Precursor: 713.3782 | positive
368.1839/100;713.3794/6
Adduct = [2M+Na]+
Formula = C20H27NO4
Fragments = 368.1839 C20H27NNaO4+
Rdbe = 8
Instrument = Bruker timsTOF Pro 2
Collision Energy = 20 eV
Ccs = 257.0
